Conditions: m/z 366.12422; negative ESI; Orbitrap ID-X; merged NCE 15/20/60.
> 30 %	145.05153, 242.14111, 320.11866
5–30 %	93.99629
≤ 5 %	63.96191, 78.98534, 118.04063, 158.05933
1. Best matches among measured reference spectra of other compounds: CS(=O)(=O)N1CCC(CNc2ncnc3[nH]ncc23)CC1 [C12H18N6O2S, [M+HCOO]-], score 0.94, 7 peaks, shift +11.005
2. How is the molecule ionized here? [M+HCOO]-
3. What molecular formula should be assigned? C14H19N5O2S
4. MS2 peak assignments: 320.11866 C14H18N5O2S-; 242.14111 C13H16N5-; 145.05153 C7H5N4-; 93.99629 CH4NO2S-; 78.98534 CH3O2S-
5. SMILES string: CS(=O)(=O)N1CCC(CNc2ncnc3cnccc23)CC1
